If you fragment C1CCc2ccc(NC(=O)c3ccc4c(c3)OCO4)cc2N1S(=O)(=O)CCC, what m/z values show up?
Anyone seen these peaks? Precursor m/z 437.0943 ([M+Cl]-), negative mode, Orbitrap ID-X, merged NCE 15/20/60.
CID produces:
#	mass	norm. int. [%]
1	279.0772	4.2
2	293.0551	3.8
3	293.0931	100.0
4	294.1009	38.4
5	401.1174	98.3
6	437.0945	24.3
